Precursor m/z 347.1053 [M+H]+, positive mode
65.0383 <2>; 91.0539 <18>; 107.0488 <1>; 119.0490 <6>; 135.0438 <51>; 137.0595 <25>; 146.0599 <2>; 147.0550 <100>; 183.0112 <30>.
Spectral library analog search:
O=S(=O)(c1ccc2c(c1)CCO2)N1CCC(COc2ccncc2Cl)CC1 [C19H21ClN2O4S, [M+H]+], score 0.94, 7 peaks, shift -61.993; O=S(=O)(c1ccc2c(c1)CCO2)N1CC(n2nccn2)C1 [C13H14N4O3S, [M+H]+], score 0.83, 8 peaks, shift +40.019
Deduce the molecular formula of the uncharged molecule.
C17H18N2O4S
Deduce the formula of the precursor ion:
C17H19N2O4S+
Which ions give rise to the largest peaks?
183.0112 C8H7O3S+; 147.0550 C8H7N2O+; 119.0490 C8H7O+; 91.0539 C7H7+
Q: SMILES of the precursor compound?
C1COc2ccc(S(=O)(=O)N3CC(Oc4ccnc(C)c4)C3)cc21
MS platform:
Orbitrap ID-X
Which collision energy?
NCE 60%
